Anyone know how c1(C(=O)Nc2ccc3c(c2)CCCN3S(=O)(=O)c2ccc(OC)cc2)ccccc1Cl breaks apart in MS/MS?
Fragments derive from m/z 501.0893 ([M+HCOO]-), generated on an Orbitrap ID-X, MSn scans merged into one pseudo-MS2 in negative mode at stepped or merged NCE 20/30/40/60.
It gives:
63.9623[50] O2S-
92.0267[31]
93.0346[4] C6H5O-
107.0504[15] C7H7O-
108.0218[7]
155.9887[16]
171.0119[100] C7H7O3S-
